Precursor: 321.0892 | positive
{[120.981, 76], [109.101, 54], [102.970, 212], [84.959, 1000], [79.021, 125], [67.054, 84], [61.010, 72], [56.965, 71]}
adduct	[M+Na]+
neutral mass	298.1001
formula	C14H14N6S
smiles	Cc1cc(SCc2cnn(C)n2)nc(-c2ccccn2)n1
instrument	Orbitrap ID-X
collision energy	60% (normalized)
